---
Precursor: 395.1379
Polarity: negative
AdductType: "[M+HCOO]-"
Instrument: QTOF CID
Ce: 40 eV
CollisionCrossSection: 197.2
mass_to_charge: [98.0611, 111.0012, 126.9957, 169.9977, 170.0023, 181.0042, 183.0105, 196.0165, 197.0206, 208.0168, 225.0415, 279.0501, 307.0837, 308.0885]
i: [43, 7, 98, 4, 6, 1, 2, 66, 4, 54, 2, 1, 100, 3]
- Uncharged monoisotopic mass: 350.1397
- Any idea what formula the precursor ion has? C19H24ClN2O5-
- Top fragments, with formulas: 307.0837 C15H16ClN2O3-; 208.0168 C10H7ClNO2-; 196.0165 C9H7ClNO2-; 126.9957 C6H4ClO-; 98.0611 C5H8NO-
- m/z 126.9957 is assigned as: C6H4ClO-
- The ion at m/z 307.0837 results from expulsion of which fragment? C4H8O2
- what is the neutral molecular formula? C18H23ClN2O3
- What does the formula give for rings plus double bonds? 8
- Functional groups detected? amide; benzene ring; aryl chloride
- Can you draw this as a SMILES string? CC(C)Oc1ccc(Cl)cc1C(=O)N1CC(NC(=O)C2CCC2)C1
